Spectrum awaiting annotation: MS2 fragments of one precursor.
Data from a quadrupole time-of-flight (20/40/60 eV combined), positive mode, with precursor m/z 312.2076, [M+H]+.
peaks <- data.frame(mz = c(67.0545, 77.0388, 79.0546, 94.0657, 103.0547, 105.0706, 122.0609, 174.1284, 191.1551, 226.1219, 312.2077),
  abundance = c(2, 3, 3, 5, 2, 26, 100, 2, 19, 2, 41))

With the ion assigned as [M+H]+, the free molecule has mass 312.2076 - 1.0073 = 311.2003.
Entry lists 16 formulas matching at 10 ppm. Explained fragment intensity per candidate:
C19H25N3O +1.8 ppm, 100%
C16H26FN3O2 -1.9 ppm, 99%
C17H30NO2P -3.5 ppm, 99%
C18H30ClNO -4.1 ppm, 96%
C16H29N3OS -9.0 ppm, 99%
Rather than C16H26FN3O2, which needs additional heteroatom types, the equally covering C19H25N3O is selected (+1.8 ppm, RDBE 9).
Interpretation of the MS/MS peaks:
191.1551 C12H19N2+, loss of C7H7NO
122.0609 C7H8NO+, loss of C12H18N2
105.0706 C8H9+, loss of C11H17N3O
94.0657 C6H8N+, loss of C13H18N2O
77.0388 C6H5+, loss of C13H21N3O; phenyl
Compound: Cc1ccc(CN2CCC(NC(=O)c3cc(C)[nH]c3C)C2)cc1; Formula: C19H25N3O
Spatial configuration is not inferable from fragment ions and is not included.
